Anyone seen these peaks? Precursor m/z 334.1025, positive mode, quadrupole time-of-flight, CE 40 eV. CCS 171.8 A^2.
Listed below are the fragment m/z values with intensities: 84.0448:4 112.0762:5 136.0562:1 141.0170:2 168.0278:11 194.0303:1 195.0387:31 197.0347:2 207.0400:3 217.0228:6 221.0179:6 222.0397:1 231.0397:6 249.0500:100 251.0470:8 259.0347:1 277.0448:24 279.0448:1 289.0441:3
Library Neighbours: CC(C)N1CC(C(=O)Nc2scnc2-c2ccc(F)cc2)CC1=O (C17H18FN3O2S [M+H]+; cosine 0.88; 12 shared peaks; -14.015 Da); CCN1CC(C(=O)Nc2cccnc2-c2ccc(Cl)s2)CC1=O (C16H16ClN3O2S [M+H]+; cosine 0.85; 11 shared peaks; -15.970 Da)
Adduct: [M+H]+
Candidate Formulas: C10H16ClN7O4 (0.0 ppm), C10H15F4N3O5 (+1.3 ppm), C16H16FN3O2S (+1.5 ppm), C11H11F4N7O (-2.7 ppm), C10H17Cl2N9 (-9.5 ppm); 69 CHNOPSFCl formulas within 10 ppm
Formula: C16H16FN3O2S
Smiles: CCN1CC(C(=O)Nc2scnc2-c2ccc(F)cc2)CC1=O
